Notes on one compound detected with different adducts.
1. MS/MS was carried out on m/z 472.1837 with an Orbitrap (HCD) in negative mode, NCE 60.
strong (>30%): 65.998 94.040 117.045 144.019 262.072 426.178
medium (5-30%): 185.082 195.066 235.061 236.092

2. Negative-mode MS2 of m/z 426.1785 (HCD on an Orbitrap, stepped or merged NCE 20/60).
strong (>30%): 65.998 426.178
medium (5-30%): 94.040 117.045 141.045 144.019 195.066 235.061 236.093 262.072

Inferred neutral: 427.1855 from 472.1837 as [M+HCOO]-; 427.1858 from 426.1785 as [M-H]-
{"formula": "C22H21N9O", "fragments": "from the [M-H]- precursor, 262.072 C14H8N5O-; 236.093 C13H10N5-; 144.019 C7H2N3O-; 117.045 C7H5N2-; 94.040 C4H4N3-", "smiles": "O=C(c1cn(-c2cc(Nc3ccccc3)ncn2)cn1)N1CCN(c2ncccn2)CC1", "name": "N-PHENYL-6-{4-[4-(PYRIMIDIN-2-YL)PIPERAZINE-1-CARBONYL]-1H-IMIDAZOL-1-YL}PYRIMIDIN-4-AMINE"}
